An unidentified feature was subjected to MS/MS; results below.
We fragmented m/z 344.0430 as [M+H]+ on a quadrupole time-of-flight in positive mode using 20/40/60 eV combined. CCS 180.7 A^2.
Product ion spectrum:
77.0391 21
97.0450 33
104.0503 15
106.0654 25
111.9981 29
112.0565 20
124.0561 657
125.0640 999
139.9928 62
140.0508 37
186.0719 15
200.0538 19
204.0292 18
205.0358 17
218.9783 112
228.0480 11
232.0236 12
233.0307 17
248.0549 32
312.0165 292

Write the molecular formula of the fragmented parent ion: C14H15FNO4S2+
Can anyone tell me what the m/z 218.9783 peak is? C7H7O4S2+
Neutral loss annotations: CH4O (methanol) to 312.0165
Identify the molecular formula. C14H14FNO4S2
Suggested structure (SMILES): COC(=O)c1scc(C)c1S(=O)(=O)Nc1ccc(C)cc1F
Name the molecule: methyl 3-[(2-fluoro-4-methylphenyl)sulfamoyl]-4-methylthiophene-2-carboxylate
